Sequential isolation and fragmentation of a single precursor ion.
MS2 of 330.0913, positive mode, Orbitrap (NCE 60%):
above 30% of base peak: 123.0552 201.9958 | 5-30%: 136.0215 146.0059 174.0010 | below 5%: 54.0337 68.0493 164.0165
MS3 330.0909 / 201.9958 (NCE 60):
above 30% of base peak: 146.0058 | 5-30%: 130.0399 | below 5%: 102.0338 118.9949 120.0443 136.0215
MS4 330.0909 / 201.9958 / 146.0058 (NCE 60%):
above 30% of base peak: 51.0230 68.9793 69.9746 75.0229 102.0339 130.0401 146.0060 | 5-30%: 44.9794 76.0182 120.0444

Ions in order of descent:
C16H16N3O3S+, minus C6H12N2O gives C10H4NO2S+, minus C2O2 gives C8H4NS+
Ionized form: [M+H]+
Suggest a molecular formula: C16H15N3O3S
Propose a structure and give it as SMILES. COC(=O)c1sc2ccccc2c1NC(=O)c1c(C)cnn1C
